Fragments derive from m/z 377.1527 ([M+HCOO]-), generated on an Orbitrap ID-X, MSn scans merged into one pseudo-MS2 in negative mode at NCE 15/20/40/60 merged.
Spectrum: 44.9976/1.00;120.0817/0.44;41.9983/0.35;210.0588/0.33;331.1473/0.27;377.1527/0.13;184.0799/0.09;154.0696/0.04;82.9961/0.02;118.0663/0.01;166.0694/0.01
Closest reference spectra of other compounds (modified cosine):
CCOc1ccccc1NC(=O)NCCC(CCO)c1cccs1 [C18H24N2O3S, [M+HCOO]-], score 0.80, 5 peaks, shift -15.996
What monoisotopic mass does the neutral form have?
332.1558
Molecular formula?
C18H24N2O2S
Give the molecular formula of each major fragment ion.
331.1473 C18H23N2O2S-; 210.0588 C10H12NO2S-; 184.0799 C9H14NOS-; 154.0696 C8H12NS-; 120.0817 C8H10N-; 41.9983 CNO-
Neutral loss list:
CH2O2 (formic acid from the adduct) to 331.1473
Annotated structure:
Cc1ccc(NC(=O)NCCC(CCO)c2cccs2)cc1C
